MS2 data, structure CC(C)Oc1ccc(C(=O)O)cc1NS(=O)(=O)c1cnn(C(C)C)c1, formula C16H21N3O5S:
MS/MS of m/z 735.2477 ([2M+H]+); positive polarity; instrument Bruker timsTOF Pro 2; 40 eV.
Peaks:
msms = [(136.0397, 84), (178.0867, 28), (326.0808, 91), (368.1277, 100)]
CCS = 266.1
